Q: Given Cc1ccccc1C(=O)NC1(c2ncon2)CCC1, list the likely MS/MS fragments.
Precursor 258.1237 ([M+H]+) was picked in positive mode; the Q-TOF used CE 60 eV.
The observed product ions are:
65.0392:109|91.0547:999|119.0504:61
CCS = 155.0
